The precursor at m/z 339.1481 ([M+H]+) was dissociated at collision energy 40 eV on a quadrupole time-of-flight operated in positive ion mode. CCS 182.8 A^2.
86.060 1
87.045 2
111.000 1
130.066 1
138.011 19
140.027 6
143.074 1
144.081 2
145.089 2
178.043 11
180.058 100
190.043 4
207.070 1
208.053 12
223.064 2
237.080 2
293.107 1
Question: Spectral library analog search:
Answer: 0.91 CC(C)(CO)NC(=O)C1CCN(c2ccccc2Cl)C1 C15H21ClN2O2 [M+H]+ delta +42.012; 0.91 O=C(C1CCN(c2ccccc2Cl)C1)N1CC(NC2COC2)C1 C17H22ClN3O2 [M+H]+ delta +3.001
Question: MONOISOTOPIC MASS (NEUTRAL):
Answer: 338.1397
Question: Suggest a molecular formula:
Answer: C17H23ClN2O3
Question: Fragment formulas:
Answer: 208.053 C11H11ClNO+, 180.058 C10H11ClN+, 178.043 C10H9ClN+, 140.027 C7H7ClN+, 138.011 C7H5ClN+
Question: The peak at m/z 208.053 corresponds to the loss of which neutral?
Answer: C6H13NO2
Question: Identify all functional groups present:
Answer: ester, amide, aniline nitrogen, benzene ring, pyrrolidine, aryl chloride
Question: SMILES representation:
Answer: CCOC(=O)C(C)CNC(=O)C1CCN(c2ccccc2Cl)C1
Question: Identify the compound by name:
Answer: ethyl 3-{[1-(2-chlorophenyl)pyrrolidin-3-yl]formamido}-2-methylpropanoate
